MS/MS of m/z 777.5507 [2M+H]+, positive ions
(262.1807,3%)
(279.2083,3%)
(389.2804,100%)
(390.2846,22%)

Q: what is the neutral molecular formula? C23H36N2O3
Peak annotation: 389.2804 C23H37N2O3+
Key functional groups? amide; tertiary amine; benzene ring
SMILES: CC(Oc1cccc(C(C)(C)C)c1)C(=O)N1CCN(C)C2(CCOCC2)CC1
Instrument: Bruker timsTOF Pro 2
Collision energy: 40 eV
CCS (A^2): 282.7
